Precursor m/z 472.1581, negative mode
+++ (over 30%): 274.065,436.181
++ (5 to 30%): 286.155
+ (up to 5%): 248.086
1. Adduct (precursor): [M+Cl]-
2. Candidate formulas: C23H27N5O2S (+0.3 ppm), C18H30F3N5S2 (-1.8 ppm), C11H27F3N9O4P (+2.6 ppm); 75 CHNOPSFCl formulas within 5 ppm
3. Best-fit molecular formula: C23H27N5O2S
4. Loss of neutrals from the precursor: ClH (hydrogen chloride) to 436.181
5. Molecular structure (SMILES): CCCC(NC(=O)c1cnc2snc(C)c2c1)C(=O)Nc1cccc(N2CCCC2)c1
6. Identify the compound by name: 2-({3-methyl-[1,2]thiazolo[5,4-b]pyridin-5-yl}formamido)-N-[3-(pyrrolidin-1-yl)phenyl]pentanamide
7. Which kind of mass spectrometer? Orbitrap ID-X
8. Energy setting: NCE 30%
